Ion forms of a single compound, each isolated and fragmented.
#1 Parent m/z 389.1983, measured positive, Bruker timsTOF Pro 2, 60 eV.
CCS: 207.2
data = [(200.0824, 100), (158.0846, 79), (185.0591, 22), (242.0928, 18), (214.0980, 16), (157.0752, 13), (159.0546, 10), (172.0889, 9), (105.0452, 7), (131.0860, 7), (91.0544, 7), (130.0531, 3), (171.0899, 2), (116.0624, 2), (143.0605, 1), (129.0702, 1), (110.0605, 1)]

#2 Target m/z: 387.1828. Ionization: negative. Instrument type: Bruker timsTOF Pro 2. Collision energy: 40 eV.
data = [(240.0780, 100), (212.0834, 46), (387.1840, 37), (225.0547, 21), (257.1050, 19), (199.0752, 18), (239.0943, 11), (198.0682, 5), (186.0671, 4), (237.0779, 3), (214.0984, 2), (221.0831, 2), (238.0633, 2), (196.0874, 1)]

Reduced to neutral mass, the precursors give 388.1910 from 389.1983 as [M+H]+; 388.1901 from 387.1828 as [M-H]-.
{"formula": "C23H24N4O2", "fragments": "from the [M+H]+ precursor, 242.0928 C13H12N3O2+, 214.0980 C12H12N3O+, 200.0824 C11H10N3O+, 172.0889 C10H10N3+, 105.0452 C6H5N2+", "smiles": "Cc1nc(-c2cccnc2)[nH]c(=O)c1CCC(=O)NC1(C)Cc2ccccc2C1"}
